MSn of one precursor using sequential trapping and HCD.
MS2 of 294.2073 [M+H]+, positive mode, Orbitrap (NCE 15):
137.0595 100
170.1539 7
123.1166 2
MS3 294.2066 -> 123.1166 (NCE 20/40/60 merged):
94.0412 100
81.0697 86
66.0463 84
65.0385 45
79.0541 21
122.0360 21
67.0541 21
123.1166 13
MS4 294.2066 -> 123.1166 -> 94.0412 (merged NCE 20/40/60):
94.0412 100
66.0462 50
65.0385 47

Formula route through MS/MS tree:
C17H28NO3+ -(C8H13NO3)-> C9H15+
Q: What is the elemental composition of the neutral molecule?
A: C17H27NO3
Q: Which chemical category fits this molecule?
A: Phenols
Q: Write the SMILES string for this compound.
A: COc1cc(CNC(=O)CCCCCC(C)C)ccc1O
Q: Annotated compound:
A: Nordihydrocapsaicin
